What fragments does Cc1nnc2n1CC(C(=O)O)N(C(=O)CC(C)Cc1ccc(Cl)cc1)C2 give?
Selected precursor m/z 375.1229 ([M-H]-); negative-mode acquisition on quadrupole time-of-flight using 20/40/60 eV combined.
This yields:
[84.046] 24 "C4H6NO-" / [95.049] 11 "C6H7O-" / [137.083] 56 "C6H9N4-" / [181.072] 4 "C7H9N4O2-" / [236.085] 100 "C13H15ClNO-" / [331.133] 84 "C17H20ClN4O-" / [375.122] 11 "C18H20ClN4O3-"
Collision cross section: 191.7
